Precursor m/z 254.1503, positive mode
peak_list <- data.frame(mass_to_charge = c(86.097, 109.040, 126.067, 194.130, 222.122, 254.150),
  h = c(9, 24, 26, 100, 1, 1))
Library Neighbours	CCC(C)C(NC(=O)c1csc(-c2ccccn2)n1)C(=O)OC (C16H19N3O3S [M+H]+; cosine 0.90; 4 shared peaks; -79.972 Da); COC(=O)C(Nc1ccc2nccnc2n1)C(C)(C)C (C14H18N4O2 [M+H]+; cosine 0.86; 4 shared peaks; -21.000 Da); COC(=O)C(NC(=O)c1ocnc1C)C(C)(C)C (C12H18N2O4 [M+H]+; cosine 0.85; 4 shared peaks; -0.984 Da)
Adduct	[M+H]+
Candidate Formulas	C12H19N3O3 (+1.5 ppm), C10H21F2N3S (+2.4 ppm), C11H24ClNO3 (-5.7 ppm), C10H16FN7 (-8.3 ppm), C12H19F4N (-9.2 ppm); 9 CHNOPSFCl formulas within 10 ppm
Formula	C12H19N3O3
Rdbe	5
Name	methyl 3,3-dimethyl-2-[(3-methyl-1H-pyrazol-5-yl)formamido]butanoate
Smiles	COC(=O)C(NC(=O)c1cc(C)n[nH]1)C(C)(C)C
Instrument	Bruker timsTOF Pro 2
Collision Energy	20 eV
Ccs	155.3
